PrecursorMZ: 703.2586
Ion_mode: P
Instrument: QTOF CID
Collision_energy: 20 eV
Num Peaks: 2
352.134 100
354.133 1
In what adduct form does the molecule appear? [2M+H]+. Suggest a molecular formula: C16H21N3O4S.
